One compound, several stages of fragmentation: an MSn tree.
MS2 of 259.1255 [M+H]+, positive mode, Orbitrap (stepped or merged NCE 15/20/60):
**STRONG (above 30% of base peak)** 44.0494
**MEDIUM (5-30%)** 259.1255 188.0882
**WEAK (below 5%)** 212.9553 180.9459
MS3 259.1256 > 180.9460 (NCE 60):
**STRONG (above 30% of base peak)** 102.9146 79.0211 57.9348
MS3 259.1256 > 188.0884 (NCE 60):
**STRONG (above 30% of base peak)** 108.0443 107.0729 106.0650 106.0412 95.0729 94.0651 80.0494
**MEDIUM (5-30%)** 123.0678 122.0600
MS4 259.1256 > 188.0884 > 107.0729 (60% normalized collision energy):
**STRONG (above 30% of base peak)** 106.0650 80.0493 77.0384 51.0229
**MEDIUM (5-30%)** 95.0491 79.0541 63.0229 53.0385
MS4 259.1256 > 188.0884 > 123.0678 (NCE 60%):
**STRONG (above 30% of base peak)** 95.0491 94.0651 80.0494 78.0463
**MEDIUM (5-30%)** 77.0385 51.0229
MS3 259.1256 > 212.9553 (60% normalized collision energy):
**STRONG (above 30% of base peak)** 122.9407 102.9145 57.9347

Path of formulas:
C12H17F2N2O2+ -(C3H5NO)-> C9H12F2NO+ -(C2H3F2O)-> C7H9N+
C12H17F2N2O2+ -(C3H5NO)-> C9H12F2NO+ -(C2H3F2)-> C7H9NO+
- Formula: C12H16F2N2O2
- Structure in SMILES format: Cc1ccc(NC(=O)C(C)N)cc1OCC(F)F
